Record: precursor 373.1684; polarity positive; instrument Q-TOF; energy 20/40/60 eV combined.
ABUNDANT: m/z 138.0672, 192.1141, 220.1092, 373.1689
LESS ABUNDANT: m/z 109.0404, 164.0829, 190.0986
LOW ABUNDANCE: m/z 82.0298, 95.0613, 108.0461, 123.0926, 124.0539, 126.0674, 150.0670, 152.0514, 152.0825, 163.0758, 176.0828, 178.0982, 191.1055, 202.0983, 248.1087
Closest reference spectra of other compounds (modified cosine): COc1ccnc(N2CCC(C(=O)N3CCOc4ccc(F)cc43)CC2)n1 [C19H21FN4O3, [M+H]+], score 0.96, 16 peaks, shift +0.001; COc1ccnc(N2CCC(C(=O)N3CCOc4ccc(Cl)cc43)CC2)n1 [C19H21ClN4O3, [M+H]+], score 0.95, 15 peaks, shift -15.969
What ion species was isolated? [M+H]+
Formula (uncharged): C19H21FN4O3
Putative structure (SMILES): COc1ccnc(N2CCC(C(=O)N3CCOc4cccc(F)c43)CC2)n1
